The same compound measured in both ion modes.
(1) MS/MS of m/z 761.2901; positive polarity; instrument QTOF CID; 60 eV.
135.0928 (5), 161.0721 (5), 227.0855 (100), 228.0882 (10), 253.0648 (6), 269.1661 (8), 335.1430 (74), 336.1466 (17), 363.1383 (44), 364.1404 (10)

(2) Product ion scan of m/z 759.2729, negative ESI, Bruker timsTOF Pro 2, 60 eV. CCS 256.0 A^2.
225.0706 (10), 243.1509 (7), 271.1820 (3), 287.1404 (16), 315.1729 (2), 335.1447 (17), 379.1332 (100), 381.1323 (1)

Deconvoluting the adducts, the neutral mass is 380.1414 from 761.2901 as [2M+H]+; 380.1401 from 759.2729 as [2M-H]-.
FORMULA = C18H24N2O5S
FRAGMENTS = from the [2M-H]- precursor, 379.1332 C18H23N2O5S-, 287.1404 C16H19N2O3-, 243.1509 C15H19N2O-, 225.0706 C10H13N2O2S-
SMILES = Cc1ccc(NC(=O)C2CCCC(C(=O)O)C2)cc1N1CCCS1(=O)=O
